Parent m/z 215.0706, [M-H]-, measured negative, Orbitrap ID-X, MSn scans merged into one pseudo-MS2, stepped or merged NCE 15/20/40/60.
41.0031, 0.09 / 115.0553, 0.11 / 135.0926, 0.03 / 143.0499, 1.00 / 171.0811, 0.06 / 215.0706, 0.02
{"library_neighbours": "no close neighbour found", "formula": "C13H12O3", "fragments": "143.0499 C10H7O-; 115.0553 C9H7-; 41.0031 C2HO-", "smiles": "CC(Oc1cccc2ccccc12)C(=O)O"}
